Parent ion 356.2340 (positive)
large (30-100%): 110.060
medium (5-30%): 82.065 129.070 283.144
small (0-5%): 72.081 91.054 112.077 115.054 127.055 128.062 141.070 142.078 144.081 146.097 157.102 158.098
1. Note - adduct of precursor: [M+H]+
2. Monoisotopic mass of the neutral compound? 355.2260
3. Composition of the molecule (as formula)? C21H29N3O2
4. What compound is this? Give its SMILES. CN(C)CCN1CC(C(=O)N2Cc3ccccc3C3(CCC3)C2)CC1=O
5. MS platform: Bruker timsTOF Pro 2
6. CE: 60 eV
7. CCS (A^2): 188.0
